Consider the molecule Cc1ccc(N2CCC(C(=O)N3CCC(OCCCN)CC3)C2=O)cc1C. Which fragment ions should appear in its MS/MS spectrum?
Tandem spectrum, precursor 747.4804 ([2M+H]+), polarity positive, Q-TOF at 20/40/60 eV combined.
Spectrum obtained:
# ABUNDANT (> 30 %)
374.244 [C21H32N3O3+]
# LESS ABUNDANT (5–30 %)
159.150 [C8H19N2O+]	216.102 [C13H14NO2+]	299.176 [C18H23N2O2+]
CCS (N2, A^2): 264.5
